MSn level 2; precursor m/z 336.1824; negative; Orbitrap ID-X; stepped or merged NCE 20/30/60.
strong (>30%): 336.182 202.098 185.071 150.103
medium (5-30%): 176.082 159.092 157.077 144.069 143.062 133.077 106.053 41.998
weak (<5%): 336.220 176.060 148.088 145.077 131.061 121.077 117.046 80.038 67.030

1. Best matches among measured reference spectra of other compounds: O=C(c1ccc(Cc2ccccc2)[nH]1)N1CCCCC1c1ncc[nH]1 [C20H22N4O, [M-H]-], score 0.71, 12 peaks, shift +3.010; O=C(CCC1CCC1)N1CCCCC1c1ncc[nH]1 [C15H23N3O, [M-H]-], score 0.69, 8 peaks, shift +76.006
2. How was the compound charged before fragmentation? [M-H]-
3. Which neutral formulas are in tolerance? C11H27N7O3S (+0.2 ppm), C19H23N5O (-1.7 ppm), C18H27NO5 (+2.2 ppm); 11 CHNOPSFCl formulas within 5 ppm
4. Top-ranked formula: C19H23N5O
5. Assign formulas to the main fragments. 202.098 C11H12N3O-, 185.071 C11H9N2O-, 157.077 C10H9N2-, 150.103 C8H12N3-, 144.069 C9H8N2-, 143.062 C9H7N2-, 133.077 C8H9N2-, 41.998 CNO-
6. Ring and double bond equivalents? 11
7. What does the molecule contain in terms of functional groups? amide; benzene ring; piperidine; imidazole
8. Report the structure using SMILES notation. CCc1nc2ccccc2n1CC(=O)N1CCCCC1c1ncc[nH]1
